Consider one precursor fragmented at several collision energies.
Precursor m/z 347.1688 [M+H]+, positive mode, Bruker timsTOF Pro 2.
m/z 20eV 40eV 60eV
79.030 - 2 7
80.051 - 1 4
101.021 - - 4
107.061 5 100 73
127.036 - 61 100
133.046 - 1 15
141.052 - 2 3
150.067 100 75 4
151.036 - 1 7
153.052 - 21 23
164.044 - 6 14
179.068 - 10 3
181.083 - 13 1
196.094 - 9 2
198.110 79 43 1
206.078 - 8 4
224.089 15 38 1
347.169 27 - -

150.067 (C7H8N3O+) dominates at low energy and 127.036 (C7H5F2+) at high energy.
1. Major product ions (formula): 224.089 C12H12F2NO+, 198.110 C11H14F2N+, 181.083 C11H11F2+, 164.044 C10H6F2+, 153.052 C9H7F2+, 150.067 C7H8N3O+, 127.036 C7H5F2+
2. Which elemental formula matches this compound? C18H20F2N4O
3. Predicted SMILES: O=C(NCCc1cnccn1)N1CCCC(c2ccc(F)c(F)c2)C1
